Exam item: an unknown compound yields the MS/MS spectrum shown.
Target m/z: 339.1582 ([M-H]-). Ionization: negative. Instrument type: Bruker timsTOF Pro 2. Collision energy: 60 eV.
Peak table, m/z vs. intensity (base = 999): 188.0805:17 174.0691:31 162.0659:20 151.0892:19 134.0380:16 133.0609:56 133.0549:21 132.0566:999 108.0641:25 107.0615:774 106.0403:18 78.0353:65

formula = C17H20N6O2
smiles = Cc1ccc2nnc(CNC(=O)c3n[nH]c4c3CC(C)OC4C)n2c1
